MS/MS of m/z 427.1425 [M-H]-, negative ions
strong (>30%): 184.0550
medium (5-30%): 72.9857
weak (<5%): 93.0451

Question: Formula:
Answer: C19H23F3N4O2S
Question: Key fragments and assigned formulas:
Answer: 184.0550 C7H10N3OS-
Question: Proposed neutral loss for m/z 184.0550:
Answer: C12H12F3NO
Question: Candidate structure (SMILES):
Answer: CCCC(NC(=O)Nc1nnc(C2CCOCC2)s1)c1cccc(C(F)(F)F)c1
Question: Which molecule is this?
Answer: 3-[5-(oxan-4-yl)-1,3,4-thiadiazol-2-yl]-1-{1-[3-(trifluoromethyl)phenyl]butyl}urea
Question: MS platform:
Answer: Bruker timsTOF Pro 2
Question: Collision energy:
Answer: 40 eV
Question: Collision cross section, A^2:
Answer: 220.0
